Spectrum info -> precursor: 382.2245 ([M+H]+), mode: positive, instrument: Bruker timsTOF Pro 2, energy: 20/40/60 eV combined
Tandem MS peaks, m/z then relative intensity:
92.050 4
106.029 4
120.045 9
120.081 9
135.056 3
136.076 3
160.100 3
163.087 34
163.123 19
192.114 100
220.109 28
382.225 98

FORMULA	C21H27N5O2
SMILES	C(=O)(CNC(=O)c1ccc(CN(C)C)nc1)N1CCN(c2ccccc2)CC1
